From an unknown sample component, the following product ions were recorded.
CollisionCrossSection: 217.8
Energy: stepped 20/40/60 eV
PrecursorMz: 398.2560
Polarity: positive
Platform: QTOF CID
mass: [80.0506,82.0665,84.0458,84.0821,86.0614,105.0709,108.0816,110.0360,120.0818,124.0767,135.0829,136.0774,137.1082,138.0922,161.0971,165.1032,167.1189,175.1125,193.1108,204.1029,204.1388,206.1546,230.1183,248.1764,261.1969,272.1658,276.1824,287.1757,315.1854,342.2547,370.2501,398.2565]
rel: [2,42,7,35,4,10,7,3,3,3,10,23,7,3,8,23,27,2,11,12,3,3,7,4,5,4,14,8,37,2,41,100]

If [M+H]+ is correct, the neutral compound is 398.2560 - 1.0073 = 397.2487 Da.
36 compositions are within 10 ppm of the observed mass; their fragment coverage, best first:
C22H31N5O2 +2.4 ppm, 100%
C19H32FN5O3 -0.5 ppm, 95%
C20H36N3O3P -1.8 ppm, 95%
C17H32ClN9 +4.5 ppm, 94%
Formula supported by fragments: C22H31N5O2, +2.4 ppm, RDBE 10.
Observed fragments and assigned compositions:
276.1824 C14H22N5O+, loss of C8H10O
204.1029 C12H14NO2+, loss of C10H18N4
193.1108 C9H13N4O+, loss of C13H19NO
84.0821 C5H10N+, loss of C17H22N4O2; tetrahydropyridinium (piperidine type)
82.0665 C5H8N+, loss of C17H24N4O2
Structure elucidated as Cc1ccc(C)c(OC2CCN(C(=O)c3nnn(C4CCNCC4)c3C)CC2)c1; its formula is C22H31N5O2.
